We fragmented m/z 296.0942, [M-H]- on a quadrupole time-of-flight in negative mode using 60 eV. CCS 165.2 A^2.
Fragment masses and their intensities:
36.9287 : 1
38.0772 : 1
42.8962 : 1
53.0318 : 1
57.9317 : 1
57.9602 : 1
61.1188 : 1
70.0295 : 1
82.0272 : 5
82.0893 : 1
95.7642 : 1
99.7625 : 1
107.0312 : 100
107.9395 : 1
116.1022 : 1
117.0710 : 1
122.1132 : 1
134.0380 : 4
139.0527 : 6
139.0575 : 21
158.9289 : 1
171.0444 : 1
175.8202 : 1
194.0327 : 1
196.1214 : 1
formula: C14H16FNO5
smiles: COCc1cc(C(=O)N2CCOC(C(=O)O)C2)ccc1F
